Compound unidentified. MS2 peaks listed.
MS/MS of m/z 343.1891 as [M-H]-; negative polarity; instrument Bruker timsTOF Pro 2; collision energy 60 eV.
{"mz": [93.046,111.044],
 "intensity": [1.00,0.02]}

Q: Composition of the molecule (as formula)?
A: C17H24N6O2
Q: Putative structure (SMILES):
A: Cc1ncncc1C(=O)NC1CCCCC1Cc1nn(C)c(=O)n1C
